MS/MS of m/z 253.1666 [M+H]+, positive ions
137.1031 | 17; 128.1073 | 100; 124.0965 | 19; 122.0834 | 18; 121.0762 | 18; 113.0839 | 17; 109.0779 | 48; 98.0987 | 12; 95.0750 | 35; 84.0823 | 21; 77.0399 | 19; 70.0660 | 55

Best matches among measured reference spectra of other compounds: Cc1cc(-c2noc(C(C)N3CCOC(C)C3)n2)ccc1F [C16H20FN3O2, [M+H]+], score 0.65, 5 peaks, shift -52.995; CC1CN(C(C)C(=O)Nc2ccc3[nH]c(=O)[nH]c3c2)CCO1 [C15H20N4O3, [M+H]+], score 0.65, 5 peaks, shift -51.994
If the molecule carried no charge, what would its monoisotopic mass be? 252.1586
What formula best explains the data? C12H20N4O2
What's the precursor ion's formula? C12H21N4O2+
Any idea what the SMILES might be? CC1CN(Cc2cn(C3COC3)nn2)CC(C)O1
Instrument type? Bruker timsTOF Pro 2
Energy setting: 60 eV
CCS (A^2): 162.6
